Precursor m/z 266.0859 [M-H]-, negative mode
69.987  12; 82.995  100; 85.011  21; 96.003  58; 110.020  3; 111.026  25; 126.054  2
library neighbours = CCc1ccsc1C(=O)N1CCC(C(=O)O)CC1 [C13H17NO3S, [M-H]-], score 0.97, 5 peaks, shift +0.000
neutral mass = 267.0929
formula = C13H17NO3S
fragments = 111.026 C6H7S-; 96.003 C5H4S-; 85.011 C4H5S-; 82.995 C4H3S-
smiles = CCc1ccsc1C(=O)N1CCC(C)(C(=O)O)C1
instrument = Bruker timsTOF Pro 2
collision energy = 60 eV
ccs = 229.9
